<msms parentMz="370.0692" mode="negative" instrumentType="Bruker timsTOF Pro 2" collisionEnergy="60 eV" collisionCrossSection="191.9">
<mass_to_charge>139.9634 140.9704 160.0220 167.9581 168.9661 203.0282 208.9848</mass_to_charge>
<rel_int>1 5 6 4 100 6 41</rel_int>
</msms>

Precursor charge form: [M-H]-. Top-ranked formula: C18H17N3O2S2. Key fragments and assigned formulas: 208.9848 C8H5N2OS2-; 203.0282 C10H7N2OS-. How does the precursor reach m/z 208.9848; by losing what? C10H11NO. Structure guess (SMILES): Cc1cccc(NC(=O)Cc2nc3sc4c(c3c(=O)[nH]2)CCCS4)c1. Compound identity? N-(3-methylphenyl)-2-{3-oxo-8,10-dithia-4,6-diazatricyclo[7.4.0.0,2,7]trideca-1(9),2(7),5-trien-5-yl}acetamide.
